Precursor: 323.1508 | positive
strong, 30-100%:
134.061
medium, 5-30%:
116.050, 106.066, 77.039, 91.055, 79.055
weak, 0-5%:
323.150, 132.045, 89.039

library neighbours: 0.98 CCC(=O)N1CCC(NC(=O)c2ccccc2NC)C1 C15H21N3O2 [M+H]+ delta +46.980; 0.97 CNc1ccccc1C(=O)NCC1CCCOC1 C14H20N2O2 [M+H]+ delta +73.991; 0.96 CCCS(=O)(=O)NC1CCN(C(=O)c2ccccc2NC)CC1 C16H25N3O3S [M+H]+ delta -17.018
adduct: [M+H]+
neutral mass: 322.1430
formula: C18H18N4O2
diagnostic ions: 77.039 = phenyl
smiles: CNc1ccccc1C(=O)N1CCC(Oc2ccc(C#N)cn2)C1
instrument: Bruker timsTOF Pro 2
collision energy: stepped 20/40/60 eV
ccs: 180.5
